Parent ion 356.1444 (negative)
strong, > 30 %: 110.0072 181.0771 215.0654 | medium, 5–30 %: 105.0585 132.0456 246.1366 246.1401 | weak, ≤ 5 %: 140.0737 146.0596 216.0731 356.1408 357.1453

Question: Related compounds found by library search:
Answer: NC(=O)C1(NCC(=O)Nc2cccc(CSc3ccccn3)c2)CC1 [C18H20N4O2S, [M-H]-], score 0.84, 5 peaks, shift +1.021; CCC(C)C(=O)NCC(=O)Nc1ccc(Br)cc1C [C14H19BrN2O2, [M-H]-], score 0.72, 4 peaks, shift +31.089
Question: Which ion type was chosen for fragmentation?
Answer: [M-H]-
Question: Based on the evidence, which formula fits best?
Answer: C19H23N3O2S
Question: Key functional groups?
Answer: amide; alcohol; tertiary amine; thioether; benzene ring; pyridine; piperidine
Question: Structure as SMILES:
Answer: O=C(CN1CCCC(O)C1)Nc1cccc(CSc2ccccn2)c1
Question: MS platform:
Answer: Bruker timsTOF Pro 2
Question: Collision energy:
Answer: 40 eV
Question: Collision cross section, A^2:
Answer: 188.8
